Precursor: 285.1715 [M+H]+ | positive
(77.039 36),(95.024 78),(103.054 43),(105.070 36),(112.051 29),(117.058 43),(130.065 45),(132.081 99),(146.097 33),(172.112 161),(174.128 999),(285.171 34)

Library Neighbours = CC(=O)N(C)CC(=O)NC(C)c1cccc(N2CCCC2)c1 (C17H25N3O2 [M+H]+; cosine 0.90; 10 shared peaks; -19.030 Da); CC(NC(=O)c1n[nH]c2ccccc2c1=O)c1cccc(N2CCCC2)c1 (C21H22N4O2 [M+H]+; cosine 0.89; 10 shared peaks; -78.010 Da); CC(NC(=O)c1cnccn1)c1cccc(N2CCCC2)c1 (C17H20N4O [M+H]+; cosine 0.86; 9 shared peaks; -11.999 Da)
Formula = C16H20N4O
Diagnostic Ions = 77.039 = phenyl
Smiles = CC(NC(=O)c1cc[nH]n1)c1cccc(N2CCCC2)c1
Name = N-{1-[3-(pyrrolidin-1-yl)phenyl]ethyl}-1H-pyrazole-3-carboxamide
Instrument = Bruker timsTOF Pro 2
Collision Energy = stepped 20/40/60 eV
Ccs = 173.1
